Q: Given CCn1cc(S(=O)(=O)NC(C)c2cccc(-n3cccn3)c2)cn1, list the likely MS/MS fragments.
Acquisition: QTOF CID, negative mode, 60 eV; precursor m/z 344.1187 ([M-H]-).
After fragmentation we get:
above 30% of base peak: 95.062 | 5-30%: 67.031 159.023 | below 5%: 143.064
